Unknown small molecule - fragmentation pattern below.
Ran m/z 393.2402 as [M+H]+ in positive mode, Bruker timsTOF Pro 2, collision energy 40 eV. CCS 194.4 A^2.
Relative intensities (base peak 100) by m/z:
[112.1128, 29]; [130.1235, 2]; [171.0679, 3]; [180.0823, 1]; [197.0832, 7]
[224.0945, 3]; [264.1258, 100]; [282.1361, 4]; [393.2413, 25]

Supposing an [M+H]+ ion, M works out to 393.2402 - 1.0073 = 392.2329 Da.
For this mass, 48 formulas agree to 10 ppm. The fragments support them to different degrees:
C22H28N6O +1.2 ppm, 100%
C19H29FN6O2 -1.7 ppm, 100%
C20H33N4O2P -3.0 ppm, 99%
Tied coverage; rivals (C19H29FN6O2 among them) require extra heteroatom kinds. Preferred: C22H28N6O, +1.2 ppm, RDBE 12.
Working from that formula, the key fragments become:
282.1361 C15H16N5O+, loss of C7H13N
264.1258 C15H14N5+, loss of C7H15NO
197.0832 C11H9N4+, loss of C11H20N2O
171.0679 C9H7N4+, loss of C13H22N2O
112.1128 C7H14N+, loss of C15H15N5O
Cleavage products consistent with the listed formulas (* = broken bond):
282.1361 *OC1CCN(c2cc(-c3ccccc3)nc3ncnn23)C1
264.1258 *C1CCN(c2cc(-c3ccccc3)nc3ncnn23)C1
197.0832 *c1cc(-c2ccccc2)nc2ncnn12
112.1128 *CCN1CCCCC1
Identified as C1CCCCN1CCOC1CCN(c2cc(-c3ccccc3)nc3ncnn23)C1 (molecular formula C22H28N6O).
